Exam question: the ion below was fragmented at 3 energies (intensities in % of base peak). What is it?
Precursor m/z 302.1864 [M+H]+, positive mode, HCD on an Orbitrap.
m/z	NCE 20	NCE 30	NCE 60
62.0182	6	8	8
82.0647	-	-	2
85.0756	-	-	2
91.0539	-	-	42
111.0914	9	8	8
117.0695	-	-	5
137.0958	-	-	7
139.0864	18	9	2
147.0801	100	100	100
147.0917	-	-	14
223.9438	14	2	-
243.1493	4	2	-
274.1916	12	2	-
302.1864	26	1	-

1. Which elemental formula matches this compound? C17H23N3O2
2. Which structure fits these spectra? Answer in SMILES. CCCc1ccc(C(=O)N2CC(N3CCNC(=O)C3)C2)cc1
